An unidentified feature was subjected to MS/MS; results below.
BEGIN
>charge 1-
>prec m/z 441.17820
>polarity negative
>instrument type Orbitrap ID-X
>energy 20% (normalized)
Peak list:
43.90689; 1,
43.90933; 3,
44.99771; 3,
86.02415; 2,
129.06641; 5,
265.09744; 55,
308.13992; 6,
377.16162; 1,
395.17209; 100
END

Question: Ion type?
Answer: [M+HCOO]-
Question: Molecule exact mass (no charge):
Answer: 396.1798
Question: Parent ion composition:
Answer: C22H25N4O6-
Question: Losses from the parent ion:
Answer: CH2O2 (formic acid from the adduct) to 395.17209
Question: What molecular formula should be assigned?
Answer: C21H24N4O4
Question: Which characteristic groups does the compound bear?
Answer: amide; urea; benzene ring; morpholine
Question: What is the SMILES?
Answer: Cc1ccc(C(=O)Nc2cccc(CNC(=O)N3CCOC(C(N)=O)C3)c2)cc1
